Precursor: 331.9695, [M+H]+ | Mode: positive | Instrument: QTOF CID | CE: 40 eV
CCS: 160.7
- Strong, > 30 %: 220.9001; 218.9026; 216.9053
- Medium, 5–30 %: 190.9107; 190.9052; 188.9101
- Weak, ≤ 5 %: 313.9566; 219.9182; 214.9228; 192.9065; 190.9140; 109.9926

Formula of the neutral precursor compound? C12H11BrClNO3
Which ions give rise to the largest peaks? 216.9053 C7H3BrClO+; 188.9101 C6H3BrCl+
What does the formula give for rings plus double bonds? 7
Connectivity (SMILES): O=C(NC1CC(C(=O)O)C1)c1cc(Cl)ccc1Br
